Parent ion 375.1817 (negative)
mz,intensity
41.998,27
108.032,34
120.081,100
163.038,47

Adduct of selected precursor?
[M-H]-
Formula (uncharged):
C22H24N4O2
Write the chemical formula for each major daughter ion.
163.038 C7H5N3O2-, 120.081 C8H10N-, 108.032 C5H4N2O-, 41.998 CNO-
Any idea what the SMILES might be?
Cc1cccc(C)c1NC(=O)CNC(=O)c1cnn(Cc2ccccc2)c1C
Instrument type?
Orbitrap ID-X
Collision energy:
60% (normalized)
